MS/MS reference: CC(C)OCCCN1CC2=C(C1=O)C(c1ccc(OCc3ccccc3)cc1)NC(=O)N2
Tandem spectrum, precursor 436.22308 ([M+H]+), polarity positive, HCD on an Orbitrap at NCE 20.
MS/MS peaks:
[192.07695]=61 = C9H10N3O2+
[210.08771]=38 = C9H12N3O3+
[252.13439]=100 = C12H18N3O3+
[376.16605]=12 = C22H22N3O3+
